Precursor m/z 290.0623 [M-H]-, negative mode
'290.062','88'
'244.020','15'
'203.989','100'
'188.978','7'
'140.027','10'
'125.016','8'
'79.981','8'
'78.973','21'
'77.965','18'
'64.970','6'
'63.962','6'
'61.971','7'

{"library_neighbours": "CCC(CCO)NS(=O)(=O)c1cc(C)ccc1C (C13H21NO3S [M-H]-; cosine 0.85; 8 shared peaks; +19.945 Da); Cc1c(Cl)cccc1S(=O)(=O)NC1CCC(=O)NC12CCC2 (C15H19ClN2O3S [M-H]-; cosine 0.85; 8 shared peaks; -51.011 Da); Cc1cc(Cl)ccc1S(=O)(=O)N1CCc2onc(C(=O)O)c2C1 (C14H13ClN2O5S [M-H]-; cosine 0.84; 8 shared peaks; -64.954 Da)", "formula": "C12H18ClNO3S", "rdbe": "4", "groups": "alcohol, sulfonamide, benzene ring, aryl chloride", "smiles": "CCC(CCO)NS(=O)(=O)c1cccc(Cl)c1C", "instrument": "Orbitrap ID-X, MSn scans merged into one pseudo-MS2", "collision_energy": "NCE 20/40/45/60 merged"}
